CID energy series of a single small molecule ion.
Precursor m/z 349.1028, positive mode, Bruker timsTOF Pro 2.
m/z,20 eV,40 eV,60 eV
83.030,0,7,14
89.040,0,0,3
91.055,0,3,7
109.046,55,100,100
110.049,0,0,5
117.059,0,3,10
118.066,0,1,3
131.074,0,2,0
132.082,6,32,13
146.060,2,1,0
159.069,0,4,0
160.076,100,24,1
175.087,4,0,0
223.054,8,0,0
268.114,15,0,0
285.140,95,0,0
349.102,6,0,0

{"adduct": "[M+H]+", "formula": "C17H17FN2O3S", "smiles": "O=C1Cc2ccccc2N1CCNS(=O)(=O)Cc1cccc(F)c1"}
